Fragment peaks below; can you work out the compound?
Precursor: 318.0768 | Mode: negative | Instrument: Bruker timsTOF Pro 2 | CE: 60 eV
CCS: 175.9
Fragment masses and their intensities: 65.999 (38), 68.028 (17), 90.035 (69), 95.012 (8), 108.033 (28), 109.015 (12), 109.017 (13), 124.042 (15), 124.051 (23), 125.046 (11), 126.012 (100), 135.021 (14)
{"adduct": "[M-H]-", "neutral_mass": "319.0836", "precursor_ion": "C14H13ClN5O2-", "fragments": "126.012 C6H5ClN-, 125.046 C4H5N4O-, 124.051 C5H6N3O-, 124.042 C6H6NO2-, 109.015 C3HN4O-, 90.035 C6H4N-", "formula": "C14H14ClN5O2", "rdbe": "10", "groups": "amide; lactam; benzene ring; aryl chloride", "smiles": "CN(C(=O)c1c[nH]nn1)C1CCN(c2ccccc2Cl)C1=O"}
